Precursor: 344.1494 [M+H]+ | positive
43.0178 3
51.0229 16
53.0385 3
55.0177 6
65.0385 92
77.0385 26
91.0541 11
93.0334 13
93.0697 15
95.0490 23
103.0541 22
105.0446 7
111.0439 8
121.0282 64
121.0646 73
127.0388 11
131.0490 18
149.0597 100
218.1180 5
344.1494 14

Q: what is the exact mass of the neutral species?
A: 343.1420
Q: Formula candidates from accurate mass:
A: C19H21NO5 (+0.4 ppm), C14H24F3NO3S (-2.3 ppm), C9H22FN7O4S (-4.9 ppm); 27 CHNOPSFCl formulas within 5 ppm
Q: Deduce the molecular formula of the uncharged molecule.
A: C19H21NO5
Q: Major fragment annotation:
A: 149.0597 C9H9O2+, 121.0646 C8H9O+, 121.0282 C7H5O2+, 77.0385 C6H5+, 65.0385 C5H5+
Q: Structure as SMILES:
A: CCOc1ccccc1C(=O)N1CCC(Oc2cc(C)oc(=O)c2)C1
Q: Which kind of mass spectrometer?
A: Orbitrap ID-X, MSn scans merged into one pseudo-MS2
Q: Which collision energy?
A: merged NCE 20/30/40/60
